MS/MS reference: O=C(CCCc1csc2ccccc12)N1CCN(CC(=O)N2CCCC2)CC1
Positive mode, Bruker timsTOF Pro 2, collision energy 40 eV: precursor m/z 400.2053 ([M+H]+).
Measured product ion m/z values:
strong (>30%): 99.0920 [C5H11N2+] 198.1608 [C10H20N3O+] 203.0532 [C12H11OS+] 301.1379 [C17H21N2OS+]
medium (5-30%): 147.0270 [C9H7S+] 175.0585 [C11H11S+] 185.0427 [C12H9S+] 246.0953 [C14H16NOS+]
CCS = 192.8
